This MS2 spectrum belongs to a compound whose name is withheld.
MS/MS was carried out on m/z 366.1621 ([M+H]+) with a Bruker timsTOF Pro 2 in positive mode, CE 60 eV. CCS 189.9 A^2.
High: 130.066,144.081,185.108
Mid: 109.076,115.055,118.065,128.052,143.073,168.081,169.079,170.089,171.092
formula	C21H20FN3O2
smiles	Cc1nn(-c2ccccc2)c(C)c1CC(=O)N1CCOc2ccc(F)cc21
